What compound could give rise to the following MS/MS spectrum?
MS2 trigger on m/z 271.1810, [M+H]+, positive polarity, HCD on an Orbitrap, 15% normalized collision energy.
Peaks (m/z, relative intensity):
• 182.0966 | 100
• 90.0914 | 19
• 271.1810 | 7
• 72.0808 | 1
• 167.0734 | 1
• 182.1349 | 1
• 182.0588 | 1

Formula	C17H22N2O
Smiles	CN(C)CCOC(C)(c1ccccc1)c1ccccn1
Name	UNII-WC177DTO9Q
